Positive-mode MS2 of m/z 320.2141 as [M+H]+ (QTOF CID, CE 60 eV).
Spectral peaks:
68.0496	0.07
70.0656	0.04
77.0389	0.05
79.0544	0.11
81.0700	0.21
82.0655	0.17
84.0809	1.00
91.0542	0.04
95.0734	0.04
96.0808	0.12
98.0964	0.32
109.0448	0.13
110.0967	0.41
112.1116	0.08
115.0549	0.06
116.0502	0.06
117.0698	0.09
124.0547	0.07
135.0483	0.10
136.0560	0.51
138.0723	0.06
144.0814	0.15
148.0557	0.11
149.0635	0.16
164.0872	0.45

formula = C18H26FN3O
smiles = O=C(C(C)N1CCC(Nc2ccccc2F)CC1)N1CCCC1
